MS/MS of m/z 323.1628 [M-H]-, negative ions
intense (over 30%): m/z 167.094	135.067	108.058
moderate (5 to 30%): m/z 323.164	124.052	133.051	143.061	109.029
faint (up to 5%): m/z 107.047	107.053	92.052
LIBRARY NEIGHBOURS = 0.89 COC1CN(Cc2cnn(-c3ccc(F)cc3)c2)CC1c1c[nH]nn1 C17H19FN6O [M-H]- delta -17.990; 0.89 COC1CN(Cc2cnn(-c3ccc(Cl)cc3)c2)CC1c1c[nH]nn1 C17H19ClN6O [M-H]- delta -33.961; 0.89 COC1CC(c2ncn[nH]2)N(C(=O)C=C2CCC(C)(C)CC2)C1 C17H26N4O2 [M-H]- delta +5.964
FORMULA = C17H20N6O
GROUPS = methoxy, tertiary amine, benzene ring, pyrrolidine, pyrazole
SMILES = COC1CN(Cc2cnn(-c3ccccc3)c2)CC1c1c[nH]nn1
INSTRUMENT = Bruker timsTOF Pro 2
COLLISION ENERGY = 40 eV
CCS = 178.1
